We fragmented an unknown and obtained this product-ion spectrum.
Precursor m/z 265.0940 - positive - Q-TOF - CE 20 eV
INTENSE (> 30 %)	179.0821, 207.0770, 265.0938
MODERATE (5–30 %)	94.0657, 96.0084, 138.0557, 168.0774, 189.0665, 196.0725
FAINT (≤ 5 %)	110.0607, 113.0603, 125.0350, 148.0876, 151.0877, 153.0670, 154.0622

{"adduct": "[M+H]+", "formula": "C11H12N4O4", "smiles": "O=C(c1ccon1)N1CCCC(c2n[nH]c(=O)o2)C1", "name": "5-[1-(1,2-oxazole-3-carbonyl)piperidin-3-yl]-2,3-dihydro-1,3,4-oxadiazol-2-one"}
